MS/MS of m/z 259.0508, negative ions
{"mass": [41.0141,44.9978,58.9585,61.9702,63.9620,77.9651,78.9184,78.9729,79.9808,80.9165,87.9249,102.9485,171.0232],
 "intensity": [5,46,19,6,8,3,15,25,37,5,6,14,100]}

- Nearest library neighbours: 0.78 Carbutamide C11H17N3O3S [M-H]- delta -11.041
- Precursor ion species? [M+HCOO]-
- Elemental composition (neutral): C7H10N4O2S
- Peak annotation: 63.9620 O2S-, 41.0141 CHN2-
- Neutral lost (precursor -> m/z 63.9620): C8H11N4O2
- Which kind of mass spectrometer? Orbitrap ID-X
- Which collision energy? NCE 60%
